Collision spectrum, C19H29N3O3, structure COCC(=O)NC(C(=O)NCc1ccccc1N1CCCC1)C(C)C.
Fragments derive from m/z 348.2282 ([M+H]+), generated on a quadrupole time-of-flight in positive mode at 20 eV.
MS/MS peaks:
160.1123;1000 [C11H14N+]
348.2281;541 [C19H30N3O3+]
148.1124;138 [C10H14N+]
172.0972;125 [C8H14NO3+]
144.1022;115 [C7H14NO2+]
CCS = 183.7
